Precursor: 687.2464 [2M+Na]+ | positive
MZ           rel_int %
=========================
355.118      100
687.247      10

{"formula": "C16H17FN4O3", "instrument": "Bruker timsTOF Pro 2", "collision_energy": "20 eV", "ccs": "275.6"}
